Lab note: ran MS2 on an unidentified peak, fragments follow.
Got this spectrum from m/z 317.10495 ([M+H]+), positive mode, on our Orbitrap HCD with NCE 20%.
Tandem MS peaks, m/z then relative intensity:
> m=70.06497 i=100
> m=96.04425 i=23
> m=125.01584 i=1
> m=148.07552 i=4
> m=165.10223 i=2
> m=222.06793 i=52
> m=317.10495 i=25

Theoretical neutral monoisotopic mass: 316.0979
Formula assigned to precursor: C17H18ClN2O2+
Annotate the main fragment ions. 222.06793 C12H13ClNO+; 96.04425 C5H6NO+; 70.06497 C4H8N+
m/z 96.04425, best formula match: C5H6NO+
Anyone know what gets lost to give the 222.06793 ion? C5H5NO
Which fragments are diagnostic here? 70.06497 = pyrrolinium (proline/pyrrolidine immonium)
What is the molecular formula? C17H17ClN2O2
Hydrogen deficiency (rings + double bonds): 10
Functional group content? amide, benzene ring, pyridine, pyrrolidine, aryl chloride
Write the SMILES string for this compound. O=C(Cc1ccc(Cl)cc1)N1CCC(Oc2ccccn2)C1
